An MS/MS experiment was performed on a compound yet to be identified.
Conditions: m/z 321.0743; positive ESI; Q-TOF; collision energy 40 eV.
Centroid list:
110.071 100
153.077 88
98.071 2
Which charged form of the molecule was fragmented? [M+H]+
Molecular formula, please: C10H11F3N6OS
SMILES: Cc1nnc(CNC(=O)Nc2nc(C(F)(F)F)cs2)n1C
